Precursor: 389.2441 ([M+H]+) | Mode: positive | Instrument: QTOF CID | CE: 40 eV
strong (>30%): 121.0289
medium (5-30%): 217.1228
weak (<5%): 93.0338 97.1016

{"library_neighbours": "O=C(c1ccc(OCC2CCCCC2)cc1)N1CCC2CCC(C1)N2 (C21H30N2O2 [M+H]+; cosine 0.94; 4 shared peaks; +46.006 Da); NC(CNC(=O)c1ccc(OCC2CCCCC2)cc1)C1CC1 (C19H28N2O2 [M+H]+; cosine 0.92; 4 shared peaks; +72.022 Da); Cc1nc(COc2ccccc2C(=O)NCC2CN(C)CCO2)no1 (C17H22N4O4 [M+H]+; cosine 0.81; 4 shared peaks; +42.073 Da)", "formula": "C22H32N2O4", "fragments": "217.1228 C14H17O2+, 121.0289 C7H5O2+, 97.1016 C7H13+", "smiles": "CN(CC(=O)O)C1CCN(C(=O)c2ccc(OCC3CCCCC3)cc2)CC1"}
